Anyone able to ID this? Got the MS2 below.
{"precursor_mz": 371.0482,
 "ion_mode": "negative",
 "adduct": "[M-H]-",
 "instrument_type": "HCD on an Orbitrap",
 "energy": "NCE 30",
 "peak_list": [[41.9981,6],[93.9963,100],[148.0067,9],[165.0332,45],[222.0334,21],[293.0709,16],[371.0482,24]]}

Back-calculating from [M-H]-, 371.0482 + 1.0073 yields a neutral mass of 372.0555 Da.
Note: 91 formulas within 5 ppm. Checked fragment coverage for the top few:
C9H20F3N2O4PS2 +0.2 ppm, 100%
C14H9FN8O2S +0.4 ppm, 100%
C15H13N6O2PS -1.0 ppm, 100%
C13H16N4O5S2 -2.0 ppm, 100%
C15H17ClN2O5S +2.2 ppm, 100%
Tied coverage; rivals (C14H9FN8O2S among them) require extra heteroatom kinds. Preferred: C13H16N4O5S2, -2.0 ppm, RDBE 8.
Candidate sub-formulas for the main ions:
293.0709 C12H13N4O3S-, loss of CH2O2S
222.0334 C9H8N3O2S-, loss of C4H7NO3S
165.0332 C4H9N2O3S-, loss of C9H6N2O2S
148.0067 C4H6NO3S-, loss of C9H9N3O2S
93.9963 CH4NO2S-, loss of C12H11N3O3S
41.9981 CNO-, loss of C12H15N3O4S2; cyanate
We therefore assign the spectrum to CS(=O)(=O)NC(=O)CCNC(=O)CCc1nc(-c2ccsc2)no1, a compound of formula C13H16N4O5S2.
